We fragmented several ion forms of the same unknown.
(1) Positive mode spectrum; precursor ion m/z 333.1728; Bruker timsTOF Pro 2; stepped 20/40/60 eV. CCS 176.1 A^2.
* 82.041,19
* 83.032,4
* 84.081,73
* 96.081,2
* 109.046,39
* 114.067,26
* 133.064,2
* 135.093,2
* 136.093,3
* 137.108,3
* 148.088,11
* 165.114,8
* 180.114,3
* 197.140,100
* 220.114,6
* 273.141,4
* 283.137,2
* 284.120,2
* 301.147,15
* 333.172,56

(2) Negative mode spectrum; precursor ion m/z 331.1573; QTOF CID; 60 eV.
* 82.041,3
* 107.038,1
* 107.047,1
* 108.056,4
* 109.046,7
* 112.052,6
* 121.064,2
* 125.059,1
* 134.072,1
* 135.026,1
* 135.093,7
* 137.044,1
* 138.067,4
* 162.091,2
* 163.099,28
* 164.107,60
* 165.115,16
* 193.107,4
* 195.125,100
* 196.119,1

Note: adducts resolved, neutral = 332.1655 from 333.1728 as [M+H]+; 332.1646 from 331.1573 as [M-H]-.
1. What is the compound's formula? C17H21FN4O2
2. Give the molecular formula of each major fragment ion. from the [M-H]- precursor, 195.125 C9H15N4O-, 165.115 C8H13N4-, 163.099 C8H11N4-, 135.093 C8H11N2-, 109.046 C7H6F-
3. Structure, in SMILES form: COCc1n[nH]c(C2CCCCN2C(=O)Cc2ccccc2F)n1
